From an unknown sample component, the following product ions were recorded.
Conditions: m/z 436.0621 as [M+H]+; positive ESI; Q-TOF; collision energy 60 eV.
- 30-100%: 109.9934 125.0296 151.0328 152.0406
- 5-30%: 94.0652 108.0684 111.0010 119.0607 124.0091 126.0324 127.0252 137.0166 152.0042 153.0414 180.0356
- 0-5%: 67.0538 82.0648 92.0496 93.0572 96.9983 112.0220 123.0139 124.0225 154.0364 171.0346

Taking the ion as [M+H]+, the neutral mass is 436.0621 - 1.0073 = 435.0548 Da.
Elemental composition C16H16F3N3O4S2 (+3.2 ppm, RDBE 9), picked from 307 formulas within 10 ppm.
Going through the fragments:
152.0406 C7H8N2S+, loss of C9H9F3NO4S
151.0328 C7H7N2S+, loss of C9H10F3NO4S
125.0296 C6H7NS+, loss of C10H10F3N2O4S
124.0091 C5H4N2S+, loss of C11H13F3NO4S
109.9934 C4H2N2S+, loss of C12H15F3NO4S
Substructure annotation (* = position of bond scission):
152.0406 *c1nc2c(s1)N(*)CCCC2
151.0328 *c1nc2c(s1)N(*)CCCC2
Structure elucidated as CCOC(=O)c1nc2c(s1)N(S(=O)(=O)c1ccc(C(F)(F)F)nc1)CCCC2; its formula is C16H16F3N3O4S2.
